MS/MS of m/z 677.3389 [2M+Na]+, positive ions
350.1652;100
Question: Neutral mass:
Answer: 327.1747
Question: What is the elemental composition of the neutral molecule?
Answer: C19H22FN3O
Question: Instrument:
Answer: Bruker timsTOF Pro 2
Question: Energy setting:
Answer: 40 eV
Question: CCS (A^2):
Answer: 255.9
